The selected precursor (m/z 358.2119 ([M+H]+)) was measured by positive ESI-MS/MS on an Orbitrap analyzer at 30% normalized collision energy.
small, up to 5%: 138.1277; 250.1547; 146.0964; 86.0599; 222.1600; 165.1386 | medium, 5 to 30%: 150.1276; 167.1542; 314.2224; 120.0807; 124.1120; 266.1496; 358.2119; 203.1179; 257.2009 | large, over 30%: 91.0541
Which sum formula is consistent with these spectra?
C20H27N3O3
Molecular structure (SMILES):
O=C(NCC(=O)N1CC(N2CC3CCCC3C2)C1)OCc1ccccc1
